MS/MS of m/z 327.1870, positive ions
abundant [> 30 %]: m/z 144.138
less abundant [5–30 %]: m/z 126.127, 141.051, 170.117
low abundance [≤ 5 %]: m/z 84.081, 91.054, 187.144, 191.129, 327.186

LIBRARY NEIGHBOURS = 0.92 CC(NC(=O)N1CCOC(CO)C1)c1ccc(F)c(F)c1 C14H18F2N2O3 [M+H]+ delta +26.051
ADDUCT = [M+H]+
CANDIDATE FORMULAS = C22H27Cl (-1.2 ppm), C13H31N2O3PS (+1.3 ppm), C10H21F3N8O (+2.1 ppm), C17H24F2N2O2 (-2.6 ppm); 15 CHNOPSFCl formulas within 5 ppm
FORMULA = C17H24F2N2O2
SMILES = CCC1(CO)CCN(C(=O)NC(C)c2ccc(F)cc2F)CC1
INSTRUMENT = Orbitrap ID-X
COLLISION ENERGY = 30% (normalized)
